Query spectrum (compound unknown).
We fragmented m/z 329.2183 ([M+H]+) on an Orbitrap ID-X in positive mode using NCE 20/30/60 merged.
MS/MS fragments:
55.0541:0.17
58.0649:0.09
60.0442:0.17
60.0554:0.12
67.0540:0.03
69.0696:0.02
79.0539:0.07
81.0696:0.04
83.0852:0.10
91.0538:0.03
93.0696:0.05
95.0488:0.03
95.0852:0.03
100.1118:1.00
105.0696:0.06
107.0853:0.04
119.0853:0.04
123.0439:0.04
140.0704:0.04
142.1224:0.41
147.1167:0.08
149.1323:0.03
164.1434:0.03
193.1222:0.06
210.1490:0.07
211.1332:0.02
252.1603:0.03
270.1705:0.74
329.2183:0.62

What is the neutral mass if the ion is [M+H]+? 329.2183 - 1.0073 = 328.2110 Da.
With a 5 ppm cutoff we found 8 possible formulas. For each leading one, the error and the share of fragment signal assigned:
C15H28N4O4 -0.1 ppm, 99%
C13H30F2N4OS +0.6 ppm, 78%
C16H24N8 -4.2 ppm, 76%
Unlike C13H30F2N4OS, C15H28N4O4 can explain m/z 210.1490, namely as C12H20NO2+.
Highest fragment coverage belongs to C15H28N4O4, which deviates by -0.1 ppm and has RDBE 4.
Interpretation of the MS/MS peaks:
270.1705 C14H24NO4+, loss of CH5N3
142.1224 C8H16NO+, loss of C7H13N3O3
100.1118 C6H14N+, loss of C9H15N3O4
60.0442 C2H6NO+, loss of C13H23N3O3
55.0541 C4H7+, loss of C11H22N4O4
Fragmentation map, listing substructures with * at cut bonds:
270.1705 *C1CC(C(=O)O)C(O)C1C(NC(C)=O)C(CC)CC
142.1224 *C(NC(C)=O)C(CC)CC
100.1118 *NC(*)C(CC)CC
60.0442 *NC(C)=O
Which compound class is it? Amino acids, peptides, and analogues
The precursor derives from Peramivir (C15H28N4O4), SMILES CCC(CC)C(NC(C)=O)C1C(N=C(N)N)CC(C(=O)O)C1O.
